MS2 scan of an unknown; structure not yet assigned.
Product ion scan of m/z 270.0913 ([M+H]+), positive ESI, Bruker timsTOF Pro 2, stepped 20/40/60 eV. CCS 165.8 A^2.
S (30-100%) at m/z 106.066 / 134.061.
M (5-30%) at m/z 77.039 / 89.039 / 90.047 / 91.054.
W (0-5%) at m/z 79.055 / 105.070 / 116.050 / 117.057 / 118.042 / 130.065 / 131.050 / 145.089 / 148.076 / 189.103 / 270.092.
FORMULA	C11H15N3O3S
SMILES	NC(=O)c1ccc(CN(C2CC2)S(N)(=O)=O)cc1
